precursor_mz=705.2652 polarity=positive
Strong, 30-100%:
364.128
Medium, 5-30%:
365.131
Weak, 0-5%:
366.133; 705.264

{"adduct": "[2M+Na]+", "formula": "C18H19N3O4", "instrument": "Bruker timsTOF Pro 2", "collision_energy": "20/40/60 eV combined", "ccs": "262.5"}
